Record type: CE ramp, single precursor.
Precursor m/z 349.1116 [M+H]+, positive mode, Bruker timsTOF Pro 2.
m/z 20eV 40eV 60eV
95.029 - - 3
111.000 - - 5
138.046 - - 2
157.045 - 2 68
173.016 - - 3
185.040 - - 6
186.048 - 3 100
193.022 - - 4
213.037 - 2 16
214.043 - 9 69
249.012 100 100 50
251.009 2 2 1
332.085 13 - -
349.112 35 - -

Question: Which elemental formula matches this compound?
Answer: C18H18ClFN2O2
Question: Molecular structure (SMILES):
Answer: NC1CCN(C(=O)c2cc(Cl)ccc2Oc2ccc(F)cc2)CC1
